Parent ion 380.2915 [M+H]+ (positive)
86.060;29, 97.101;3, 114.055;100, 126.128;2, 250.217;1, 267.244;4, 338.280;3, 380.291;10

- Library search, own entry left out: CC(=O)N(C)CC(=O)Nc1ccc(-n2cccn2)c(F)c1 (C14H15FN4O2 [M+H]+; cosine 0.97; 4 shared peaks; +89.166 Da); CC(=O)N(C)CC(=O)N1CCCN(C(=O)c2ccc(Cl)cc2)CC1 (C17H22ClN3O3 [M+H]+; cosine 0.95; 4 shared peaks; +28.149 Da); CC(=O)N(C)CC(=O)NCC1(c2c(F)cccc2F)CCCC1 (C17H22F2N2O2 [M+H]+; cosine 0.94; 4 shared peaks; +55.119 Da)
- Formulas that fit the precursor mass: C21H37N3O3 (+1.9 ppm), C19H39F2N3S (+2.5 ppm), C21H37F4N (-5.2 ppm), C19H36F3N3O (+8.4 ppm); 18 CHNOPSFCl formulas within 10 ppm
- What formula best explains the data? C21H37N3O3
- For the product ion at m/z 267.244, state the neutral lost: C5H7NO2
- Double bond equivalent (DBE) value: 5
- Structure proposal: CC(=O)N(C)CC(=O)NCC1CCC(CNC(=O)C2CCC(C)CC2)CC1
- Which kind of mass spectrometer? Bruker timsTOF Pro 2
- Which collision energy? stepped 20/40/60 eV
- CCS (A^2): 195.5
